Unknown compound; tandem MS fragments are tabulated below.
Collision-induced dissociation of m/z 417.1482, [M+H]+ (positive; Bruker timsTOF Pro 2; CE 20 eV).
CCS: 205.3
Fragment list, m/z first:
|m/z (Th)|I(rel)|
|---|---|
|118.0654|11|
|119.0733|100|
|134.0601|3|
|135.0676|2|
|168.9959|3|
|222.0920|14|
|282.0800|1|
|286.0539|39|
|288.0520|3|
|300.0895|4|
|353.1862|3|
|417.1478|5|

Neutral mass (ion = [M+H]+): 417.1482 - 1.0073 = 416.1409 Da.
Formula: C21H24N2O5S, +0.8 ppm, RDBE 11 (one of 189 candidates at 10 ppm).
Sub-formulas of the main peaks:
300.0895 C13H18NO5S+, loss of C8H7N
286.0539 C15H12NO3S+, loss of C6H13NO2
168.9959 C7H5O3S+, loss of C14H20N2O2
119.0733 C8H9N+, loss of C13H16NO5S
118.0654 C8H8N+, loss of C13H17NO5S
The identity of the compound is CC(C)CNC(=O)COC(=O)c1cccc(S(=O)(=O)N2CCc3ccccc32)c1, formula C21H24N2O5S.
